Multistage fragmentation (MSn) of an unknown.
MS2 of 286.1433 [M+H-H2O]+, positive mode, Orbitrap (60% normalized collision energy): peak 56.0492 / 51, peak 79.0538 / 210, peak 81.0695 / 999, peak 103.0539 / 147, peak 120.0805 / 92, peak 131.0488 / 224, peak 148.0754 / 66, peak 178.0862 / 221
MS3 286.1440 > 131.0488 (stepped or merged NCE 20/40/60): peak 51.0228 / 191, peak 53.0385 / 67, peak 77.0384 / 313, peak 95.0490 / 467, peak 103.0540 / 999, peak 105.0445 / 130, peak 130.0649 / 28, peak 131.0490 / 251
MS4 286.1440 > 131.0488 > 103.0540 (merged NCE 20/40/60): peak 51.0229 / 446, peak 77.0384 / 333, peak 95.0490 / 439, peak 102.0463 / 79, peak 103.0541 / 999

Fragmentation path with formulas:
C17H20NO3+ -(C8H13NO2)-> C9H7O+ -(CO)-> C8H7+
{"formula": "C17H21NO4", "name": "N-(2-(benzo[d][1,3]dioxol-5-yl)-2-hydroxypropyl)cyclohex-3-enecarboxamide", "smiles": "c1cc2c(cc1C(C)(O)CNC(=O)C1CC=CCC1)OCO2"}
